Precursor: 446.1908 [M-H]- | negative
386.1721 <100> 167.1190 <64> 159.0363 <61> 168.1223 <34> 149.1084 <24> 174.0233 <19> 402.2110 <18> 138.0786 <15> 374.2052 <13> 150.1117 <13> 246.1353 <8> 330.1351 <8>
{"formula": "C21H24F3N7O", "precursor_ion": "C21H23F3N7O-", "fragments": "386.1721 C21H20N7O-, 159.0363 C9H4FN2-, 138.0786 C5H8N5-", "groups": "amide, nitrile, benzene ring, trifluoromethyl", "smiles": "CNc1nc(C)nc(NC2CCCC(C(=O)NCc3ccc(C#N)cc3C(F)(F)F)C2)n1", "instrument": "Orbitrap ID-X", "collision_energy": "NCE 30%"}
